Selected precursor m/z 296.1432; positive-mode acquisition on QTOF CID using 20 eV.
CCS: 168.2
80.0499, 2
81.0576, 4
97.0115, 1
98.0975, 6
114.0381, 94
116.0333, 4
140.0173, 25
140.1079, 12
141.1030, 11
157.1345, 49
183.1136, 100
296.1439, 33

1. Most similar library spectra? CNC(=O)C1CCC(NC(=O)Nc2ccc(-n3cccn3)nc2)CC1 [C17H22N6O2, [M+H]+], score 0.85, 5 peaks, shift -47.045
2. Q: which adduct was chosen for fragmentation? [M+H]+
3. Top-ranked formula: C14H21N3O2S
4. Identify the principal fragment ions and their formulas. 183.1136 C9H15N2O2+, 157.1345 C8H17N2O+, 114.0381 C5H8NS+
5. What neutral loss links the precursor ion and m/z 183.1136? C5H7NS
6. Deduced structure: CC(=O)N1CCC(CNC(=O)Nc2ccc(C)s2)CC1
